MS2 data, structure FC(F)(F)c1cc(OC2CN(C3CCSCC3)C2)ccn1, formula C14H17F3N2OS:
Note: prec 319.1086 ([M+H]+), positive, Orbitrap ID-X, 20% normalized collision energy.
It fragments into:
peaks:
  - [96.081, 11]
  - [99.026, 6]
  - [101.042, 16]
  - [125.042, 2]
  - [156.084, 70]
  - [180.984, 2]
  - [219.074, 2]
  - [319.109, 100]
